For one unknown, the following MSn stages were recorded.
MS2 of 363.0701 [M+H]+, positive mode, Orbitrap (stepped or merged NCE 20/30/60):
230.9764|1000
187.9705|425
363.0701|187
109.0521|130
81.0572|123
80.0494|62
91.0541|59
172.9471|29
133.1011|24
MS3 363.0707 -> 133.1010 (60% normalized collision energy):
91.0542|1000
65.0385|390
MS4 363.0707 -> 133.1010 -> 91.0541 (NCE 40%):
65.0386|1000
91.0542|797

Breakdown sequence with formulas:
C17H20BrN2O2+ -(C7H7BrN2O2)-> C10H13+ -(C3H6)-> C7H7+
What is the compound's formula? C17H19BrN2O2
Canonical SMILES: CCC(C)(NC(=O)c1cc(=O)n(C)cc1Br)c1ccccc1
